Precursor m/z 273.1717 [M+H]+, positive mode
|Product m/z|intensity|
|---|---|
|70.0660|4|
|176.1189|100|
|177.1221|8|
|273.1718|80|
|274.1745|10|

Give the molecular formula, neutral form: C15H20N4O. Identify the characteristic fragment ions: 70.0660 = pyrrolinium (proline/pyrrolidine immonium). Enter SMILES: CCn1c(NC(=O)C2CCCN2)nc2cc(C)ccc21. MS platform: Bruker timsTOF Pro 2. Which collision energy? 20 eV. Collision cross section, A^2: 168.8.
